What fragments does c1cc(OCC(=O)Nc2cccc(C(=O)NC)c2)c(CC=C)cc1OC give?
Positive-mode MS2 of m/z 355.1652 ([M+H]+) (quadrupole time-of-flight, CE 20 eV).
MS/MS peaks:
```
121.0648  11 (C8H9O+)
135.0807  21 (C9H11O+)
149.0965  9 (C10H13O+)
151.0870  46 (C8H11N2O+)
160.0758  19 (C10H10NO+)
163.0757  100 (C10H11O2+)
177.0915  85 (C11H13O2+)
240.1031  7 (C15H14NO2+)
296.1272  6 (C18H18NO3+)
324.1233  28 (C19H18NO4+)
355.1653  47 (C20H23N2O4+)
```
